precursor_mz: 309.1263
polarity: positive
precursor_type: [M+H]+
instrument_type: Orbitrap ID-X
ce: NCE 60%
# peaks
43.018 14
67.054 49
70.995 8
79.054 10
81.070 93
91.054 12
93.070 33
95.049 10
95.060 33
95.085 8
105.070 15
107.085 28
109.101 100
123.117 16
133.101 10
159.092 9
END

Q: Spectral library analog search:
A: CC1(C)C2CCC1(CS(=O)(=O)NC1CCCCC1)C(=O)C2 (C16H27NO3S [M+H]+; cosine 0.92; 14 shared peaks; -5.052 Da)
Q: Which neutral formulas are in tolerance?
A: C13H22FO5P (+0.4 ppm), C15H20N2O3S (-1.4 ppm), C16H13FN6 (+1.5 ppm), C9H19F3N2O6 (-1.6 ppm), C7H19ClF2N6O3 (+4.9 ppm); 21 CHNOPSFCl formulas within 5 ppm
Q: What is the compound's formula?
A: C15H20N2O3S
Q: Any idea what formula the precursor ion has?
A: C15H21N2O3S+
Q: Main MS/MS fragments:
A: 109.101 C8H13+; 81.070 C6H9+; 67.054 C5H7+
Q: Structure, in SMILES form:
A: CC1(C)C2CCC1(CS(=O)(=O)Nc1ccccn1)C(=O)C2
